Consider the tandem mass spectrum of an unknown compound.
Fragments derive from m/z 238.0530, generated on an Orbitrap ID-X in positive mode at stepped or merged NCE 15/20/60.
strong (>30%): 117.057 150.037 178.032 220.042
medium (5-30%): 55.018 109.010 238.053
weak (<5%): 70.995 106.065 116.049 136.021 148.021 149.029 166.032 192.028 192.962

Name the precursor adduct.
[M+H]+
Exact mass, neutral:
237.0460
Annotated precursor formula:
C11H12NO3S+
Determine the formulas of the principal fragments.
220.042 C11H10NO2S+, 178.032 C9H8NOS+, 166.032 C8H8NOS+, 150.037 C8H8NS+, 148.021 C8H6NS+, 117.057 C8H7N+, 109.010 C6H5S+, 55.018 C3H3O+
Which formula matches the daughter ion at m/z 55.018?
C3H3O+
What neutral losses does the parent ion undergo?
H2O (water) to 220.042, C2H4O2 (acetic acid) to 178.032
Which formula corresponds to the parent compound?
C11H11NO3S
Contained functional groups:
carboxylic acid, lactam, thioether, benzene ring
In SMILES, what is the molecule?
O=C(O)CCN1C(=O)CSc2ccccc21
